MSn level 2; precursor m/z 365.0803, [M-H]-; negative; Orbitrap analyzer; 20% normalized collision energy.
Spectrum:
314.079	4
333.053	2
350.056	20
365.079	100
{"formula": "C19H15ClN4O2", "groups": "amide, methoxy, benzene ring, pyridine, indole, aryl chloride", "smiles": "N(C(=O)c1cccnc1C)c1c(OC)c(Cl)cc2c1[nH]c1cnccc12"}
